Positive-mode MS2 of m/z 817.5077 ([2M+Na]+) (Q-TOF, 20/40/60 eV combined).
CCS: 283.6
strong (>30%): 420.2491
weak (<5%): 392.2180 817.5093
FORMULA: C21H31N7O
FRAGMENTS: 420.2491 C21H31N7NaO+, 392.2180 C19H27N7NaO+
RDBE: 10
SMILES: CNC(=O)c1nc(C)c(C)c(N2CCC(NCc3c(C4CCC4)cnn3C)C2)n1
